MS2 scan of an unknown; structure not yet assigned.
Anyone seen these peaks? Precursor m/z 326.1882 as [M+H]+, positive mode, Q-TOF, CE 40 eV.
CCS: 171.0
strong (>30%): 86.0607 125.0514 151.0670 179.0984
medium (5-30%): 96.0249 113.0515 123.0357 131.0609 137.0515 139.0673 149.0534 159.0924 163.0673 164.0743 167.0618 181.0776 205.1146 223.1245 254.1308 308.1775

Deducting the [M+H]+ adduct from the precursor gives 326.1882 - 1.0073 = 325.1809 Da.
Q: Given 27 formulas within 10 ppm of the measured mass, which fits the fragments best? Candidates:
C17H28NO3P +0.7 ppm, 89%
C16H24FN3O3 +2.3 ppm, 99%
C16H27N3O2S -4.5 ppm, 85%
C11H27N5O4S +7.8 ppm, 92%
Discriminating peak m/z 113.0515: C16H24FN3O3 explains as C5H6FN2+; C11H27N5O4S has no candidate.
In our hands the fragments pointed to C16H24FN3O3: +2.3 ppm, RDBE 6.
Fragments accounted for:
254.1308 C12H17FN3O2+, loss of C4H8O
223.1245 C12H16FN2O+, loss of C4H9NO2
179.0984 C10H12FN2+, loss of C6H13NO3
163.0673 C9H8FN2+, loss of C7H17NO3
151.0670 C8H8FN2+, loss of C8H17NO3
137.0515 C7H6FN2+, loss of C9H19NO3
125.0514 C6H6FN2+, loss of C10H19NO3
96.0249 C5H3FN+, loss of C11H22N2O3
86.0607 C4H8NO+, loss of C12H17FN2O2
Portions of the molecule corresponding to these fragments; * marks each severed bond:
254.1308 *C(COCC(=O)N(C)C)CN(*)c1ncccc1F
223.1245 *CC1CN(c2ncccc2F)CC(C)(C)O1
179.0984 *CN(CC(*)(C)C)c1ncccc1F
163.0673 *N(CC(*)(C)C)c1ncccc1F
Note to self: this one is CN(C)C(=O)COCC1CN(c2ncccc2F)CC(C)(C)O1, C16H24FN3O3.
Why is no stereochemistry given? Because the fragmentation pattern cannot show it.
